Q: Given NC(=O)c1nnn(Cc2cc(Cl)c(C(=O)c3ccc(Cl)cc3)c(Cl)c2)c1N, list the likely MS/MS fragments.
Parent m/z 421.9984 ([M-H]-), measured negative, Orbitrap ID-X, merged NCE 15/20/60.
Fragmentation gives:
mz: [41.9981,110.0355,350.9850,421.9978]
i: [296,1000,250,220]
